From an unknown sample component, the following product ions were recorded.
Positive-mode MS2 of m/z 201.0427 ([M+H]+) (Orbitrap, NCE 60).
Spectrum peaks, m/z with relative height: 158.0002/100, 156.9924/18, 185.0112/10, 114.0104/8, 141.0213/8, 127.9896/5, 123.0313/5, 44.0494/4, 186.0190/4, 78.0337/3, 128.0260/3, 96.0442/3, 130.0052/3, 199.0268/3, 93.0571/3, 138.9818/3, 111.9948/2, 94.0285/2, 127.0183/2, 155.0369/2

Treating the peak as [M+H]+ leaves a neutral of 201.0427 - 1.0073 = 200.0354 Da.
Mass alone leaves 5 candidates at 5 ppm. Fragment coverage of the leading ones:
C5H12O6S -0.2 ppm, 14%
C8H9ClN2O2 +0.8 ppm, 100%
C7H9N2O3P +1.7 ppm, 100%
C6H5FN4O3 +4.3 ppm, 10%
C5H10ClFN2O3 -4.9 ppm, 2%
Coverage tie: C8H9ClN2O2 and C7H9N2O3P. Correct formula C8H9ClN2O2, mass error +0.8 ppm, RDBE 5.
Formulas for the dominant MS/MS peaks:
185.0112 C7H6ClN2O2+, loss of CH4
158.0002 C6H5ClNO2+, loss of C2H5N
156.9924 C6H4ClNO2+, loss of C2H6N
141.0213 C6H6ClN2+, loss of C2H4O2
127.9896 C5H3ClNO+, loss of C3H7NO
114.0104 C5H5ClN+, loss of C3H5NO2
44.0494 C2H6N+, loss of C6H4ClNO2
These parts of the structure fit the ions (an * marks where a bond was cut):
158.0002 *c1ncc(C(=O)O)cc1Cl
156.9924 *c1ncc(C(=O)O)cc1Cl
114.0104 *c1cnc(*)c(Cl)c1
Which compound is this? 5-chloro-6-(dimethylamino)pyridine-3-carboxylic acid, C8H9ClN2O2, SMILES n1cc(C(=O)O)cc(Cl)c1N(C)C.
